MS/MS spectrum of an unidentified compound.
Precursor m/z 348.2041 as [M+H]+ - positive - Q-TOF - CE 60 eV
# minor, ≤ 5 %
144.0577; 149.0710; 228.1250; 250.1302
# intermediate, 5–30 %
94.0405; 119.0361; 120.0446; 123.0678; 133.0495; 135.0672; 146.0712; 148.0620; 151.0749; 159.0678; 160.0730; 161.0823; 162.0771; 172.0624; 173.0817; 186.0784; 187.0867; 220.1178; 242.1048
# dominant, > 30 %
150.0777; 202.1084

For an [M+H]+ ion, the uncharged species has mass 348.2041 - 1.0073 = 347.1968 Da.
There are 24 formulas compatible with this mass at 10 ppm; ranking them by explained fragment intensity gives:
C17H25N5O3 +3.1 ppm, 95%
C15H30N3O4P -1.6 ppm, 90%
C14H26FN5O4 -0.2 ppm, 89%
C17H25N5O3 is favoured by the fragmentation data (+3.1 ppm; RDBE 8).
Annotated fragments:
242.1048 C12H12N5O+, loss of C5H14O2
186.0784 C9H8N5+, loss of C8H18O3
172.0624 C8H6N5+, loss of C9H20O3
159.0678 C8H7N4+, loss of C9H19NO3
150.0777 C6H8N5+, loss of C11H18O3
148.0620 C6H6N5+, loss of C11H20O3
135.0672 C6H7N4+, loss of C11H19NO3
Substructure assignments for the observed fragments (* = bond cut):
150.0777 *N(C)c1ncnc2c1ncn2*
148.0620 *N(C)c1ncnc2c1ncn2*
135.0672 *Cn1cnc2c(*)ncnc21
Best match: CCOC1CC(N(C)c2ncnc3c2ncn3CC2(CO)COC2)C1 [C17H25N5O3]
